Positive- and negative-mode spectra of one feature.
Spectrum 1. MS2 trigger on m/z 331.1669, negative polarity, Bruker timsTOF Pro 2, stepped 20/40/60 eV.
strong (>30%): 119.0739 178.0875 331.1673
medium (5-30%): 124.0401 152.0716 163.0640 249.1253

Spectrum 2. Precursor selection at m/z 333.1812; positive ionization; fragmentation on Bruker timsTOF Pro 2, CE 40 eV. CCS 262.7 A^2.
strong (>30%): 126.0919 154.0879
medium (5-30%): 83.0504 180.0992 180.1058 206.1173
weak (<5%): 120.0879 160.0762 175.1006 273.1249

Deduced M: 332.1742 from 331.1669 as [M-H]-, 332.1739 from 333.1812 as [M+H]+.
{"formula": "C18H24N2O4", "fragments": "from the [M+H]+ precursor, 206.1173 C12H16NO2+, 160.0762 C10H10NO+, 154.0879 C8H12NO2+, 126.0919 C7H12NO+, 83.0504 C5H7O+", "smiles": "COC(=O)c1cc(NC(=O)C(C)NC(=O)C2CCC2)cc(C)c1C"}
